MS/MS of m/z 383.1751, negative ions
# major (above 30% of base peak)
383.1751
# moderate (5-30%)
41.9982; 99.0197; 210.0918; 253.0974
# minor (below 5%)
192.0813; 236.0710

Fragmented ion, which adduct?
[M-H]-
Possible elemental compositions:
C17H34ClO5P (-2.2 ppm), C25H24N2O2 (-3.6 ppm), C14H30Cl2N6O2 (+4.3 ppm); 39 CHNOPSFCl formulas within 5 ppm
Candidate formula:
C25H24N2O2
Q: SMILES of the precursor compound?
O=C(CNC(=O)c1ccc(-c2ccccc2)cc1)NC1CCCc2ccccc21
MS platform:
Orbitrap ID-X, MSn scans merged into one pseudo-MS2
CE:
stepped or merged NCE 20/40/45/60
